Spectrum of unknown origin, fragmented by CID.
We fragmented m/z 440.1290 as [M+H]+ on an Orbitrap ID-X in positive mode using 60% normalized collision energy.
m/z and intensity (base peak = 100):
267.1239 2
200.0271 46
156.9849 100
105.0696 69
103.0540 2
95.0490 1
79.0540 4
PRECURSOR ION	C22H20ClFN5O2+
FORMULA	C22H19ClFN5O2
GROUPS	amide, benzene ring, pyrazole, pyrimidine, aryl fluoride, aryl chloride
SMILES	Cc1cccc(Cn2cnc3c(cnn3CCNC(=O)c3c(F)cccc3Cl)c2=O)c1
